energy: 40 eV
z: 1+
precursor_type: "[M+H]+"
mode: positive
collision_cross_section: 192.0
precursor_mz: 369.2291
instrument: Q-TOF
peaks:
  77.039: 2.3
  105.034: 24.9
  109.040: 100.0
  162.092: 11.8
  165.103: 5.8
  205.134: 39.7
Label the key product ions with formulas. 205.134 C12H17N2O+; 165.103 C9H13N2O+; 162.092 C10H12NO+; 109.040 C5H5N2O+; 105.034 C7H5O+
What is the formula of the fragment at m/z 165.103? C9H13N2O+
Determine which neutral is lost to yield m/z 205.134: C9H12N2O
Diagnostic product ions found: 105.034 = benzoyl; 77.039 = phenyl
Which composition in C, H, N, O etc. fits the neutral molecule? C21H28N4O2
Total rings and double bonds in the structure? 10
Identify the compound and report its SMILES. Cc1nn(C(C)(C)C)cc1C(=O)N1CCCN(C(=O)c2ccccc2)CC1
So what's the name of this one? 1-benzoyl-4-(1-tert-butyl-3-methyl-1H-pyrazole-4-carbonyl)-1,4-diazepane
